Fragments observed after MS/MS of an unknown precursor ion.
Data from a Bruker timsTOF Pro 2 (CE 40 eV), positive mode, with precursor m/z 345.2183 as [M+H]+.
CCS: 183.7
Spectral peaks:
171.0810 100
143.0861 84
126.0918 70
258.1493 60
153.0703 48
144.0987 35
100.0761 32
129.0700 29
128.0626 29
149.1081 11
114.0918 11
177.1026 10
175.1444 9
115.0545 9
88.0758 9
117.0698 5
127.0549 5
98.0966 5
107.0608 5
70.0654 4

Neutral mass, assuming [M+H]+: 345.2183 - 1.0073 = 344.2110 Da.
There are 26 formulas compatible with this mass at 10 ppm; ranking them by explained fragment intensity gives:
C20H28N2O3 +3.0 ppm, 94%
C10H26F2N8O3 +4.2 ppm, 69%
C11H30FN6O3P +2.7 ppm, 64%
C20H28N2O3 (+3.0 ppm, RDBE 8) gives the best fit to the product ions.
Identify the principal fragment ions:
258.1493 C16H20NO2+, loss of morpholine (C4H9NO)
171.0810 C12H11O+, loss of C8H18N2O2
153.0703 C12H9+, loss of C8H20N2O3
143.0861 C11H11+, loss of C9H18N2O3
126.0918 C7H12NO+, loss of C13H17NO2
Best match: CN(CC(O)CN1CCOCC1)C(=O)C1CC12CCc1ccccc12 [C20H28N2O3]
